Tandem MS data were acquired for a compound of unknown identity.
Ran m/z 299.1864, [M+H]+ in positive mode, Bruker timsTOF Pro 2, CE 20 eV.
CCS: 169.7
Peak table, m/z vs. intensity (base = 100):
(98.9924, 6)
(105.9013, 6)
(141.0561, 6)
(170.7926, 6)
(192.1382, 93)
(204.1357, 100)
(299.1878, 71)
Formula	C17H22N4O
Smiles	c1nccnc1NCC1OCCN(CC)C1c1ccccc1
Name	N-{[(2S,3S)-4-ethyl-3-phenylmorpholin-2-yl]methyl}pyrazin-2-amine
